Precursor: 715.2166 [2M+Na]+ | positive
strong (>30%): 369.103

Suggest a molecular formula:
C18H16F2N2O3
Which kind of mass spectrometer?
Bruker timsTOF Pro 2
Energy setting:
60 eV
CCS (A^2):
255.4
